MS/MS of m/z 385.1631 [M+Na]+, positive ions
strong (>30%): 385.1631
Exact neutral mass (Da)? 362.1743. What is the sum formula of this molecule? C21H22N4O2. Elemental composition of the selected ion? C21H22N4NaO2+. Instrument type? Orbitrap ID-X. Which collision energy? NCE 20/45/60 merged.
